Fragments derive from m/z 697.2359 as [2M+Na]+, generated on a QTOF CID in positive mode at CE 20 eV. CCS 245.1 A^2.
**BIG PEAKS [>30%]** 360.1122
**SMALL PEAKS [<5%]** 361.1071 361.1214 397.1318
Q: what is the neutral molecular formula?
C16H17F2N3O3
